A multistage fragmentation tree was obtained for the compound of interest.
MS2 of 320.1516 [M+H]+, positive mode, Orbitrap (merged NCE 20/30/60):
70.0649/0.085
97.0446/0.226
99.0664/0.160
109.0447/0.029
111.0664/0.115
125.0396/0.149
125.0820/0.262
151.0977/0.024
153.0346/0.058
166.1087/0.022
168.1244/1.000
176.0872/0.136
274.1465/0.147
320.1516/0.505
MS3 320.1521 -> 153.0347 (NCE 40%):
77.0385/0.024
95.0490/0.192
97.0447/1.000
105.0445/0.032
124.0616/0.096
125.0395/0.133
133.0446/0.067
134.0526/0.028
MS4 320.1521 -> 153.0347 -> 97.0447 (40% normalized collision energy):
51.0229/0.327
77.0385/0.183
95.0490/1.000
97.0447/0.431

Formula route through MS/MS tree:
C15H19FN5O2+ -(C7H13N5)-> C8H6FO2+ -(C2O2)-> C6H6F+
Formula: C15H18FN5O2. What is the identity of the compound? 2-(4-fluorophenyl)-2-[4-(4-methyl-4H-1,2,4-triazol-3-yl)piperazin-1-yl]acetic acid. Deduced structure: Fc1ccc(C(C(=O)O)N2CCN(c3nncn3C)CC2)cc1.
